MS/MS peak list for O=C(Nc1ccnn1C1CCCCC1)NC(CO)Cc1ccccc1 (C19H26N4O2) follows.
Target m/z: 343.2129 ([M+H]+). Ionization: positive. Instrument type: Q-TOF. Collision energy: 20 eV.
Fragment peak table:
* [84.056]=0.13 C3H6N3+
* [91.055]=0.03 C7H7+
* [110.035]=0.09 C4H4N3O+
* [117.070]=0.11 C9H9+
* [127.062]=0.03 C4H7N4O+
* [134.097]=0.08 C9H12N+
* [152.107]=0.62 C9H14NO+
* [166.134]=0.07 C9H16N3+
* [192.114]=0.35 C10H14N3O+
* [243.125]=0.08 C13H15N4O+
* [261.135]=1.00 C13H17N4O2+
* [343.213]=0.69 C19H27N4O2+
